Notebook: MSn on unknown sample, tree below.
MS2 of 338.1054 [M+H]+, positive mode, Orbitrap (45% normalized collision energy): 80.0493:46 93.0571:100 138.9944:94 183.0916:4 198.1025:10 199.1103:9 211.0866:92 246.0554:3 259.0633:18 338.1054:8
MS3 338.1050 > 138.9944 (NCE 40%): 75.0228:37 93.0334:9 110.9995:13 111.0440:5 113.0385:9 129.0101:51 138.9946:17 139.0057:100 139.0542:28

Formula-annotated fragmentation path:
C19H17ClN3O+ -(C12H13N3)-> C7H4ClO+
Question: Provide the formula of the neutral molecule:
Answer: C19H16ClN3O
Question: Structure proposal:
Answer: O=C(Nc1cccc(NCc2ccncc2)c1)c1ccccc1Cl
